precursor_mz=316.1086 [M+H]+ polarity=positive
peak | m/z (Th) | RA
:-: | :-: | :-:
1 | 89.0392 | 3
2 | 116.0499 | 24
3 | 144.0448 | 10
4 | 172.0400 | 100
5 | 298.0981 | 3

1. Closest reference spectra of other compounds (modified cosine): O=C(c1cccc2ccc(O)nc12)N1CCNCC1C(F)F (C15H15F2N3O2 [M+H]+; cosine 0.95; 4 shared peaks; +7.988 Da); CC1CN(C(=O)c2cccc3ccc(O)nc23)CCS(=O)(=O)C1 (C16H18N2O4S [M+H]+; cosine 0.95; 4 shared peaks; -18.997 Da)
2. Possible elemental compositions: C11H15ClFN7O (+0.8 ppm), C19H13N3O2 (+1.7 ppm), C17H18NO3P (-3.5 ppm), C10H19ClFN3O5 (+5.1 ppm), C11H20ClF2N3OS (+9.4 ppm); 51 CHNOPSFCl formulas within 10 ppm
3. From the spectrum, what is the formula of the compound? C19H13N3O2
4. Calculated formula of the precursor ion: C19H14N3O2+
5. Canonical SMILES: O=C(Nc1cccc2cccnc12)c1cccc2ccc(O)nc12
6. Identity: 2-hydroxy-N-(quinolin-8-yl)quinoline-8-carboxamide
7. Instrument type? Bruker timsTOF Pro 2
8. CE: 40 eV
9. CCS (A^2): 169.0
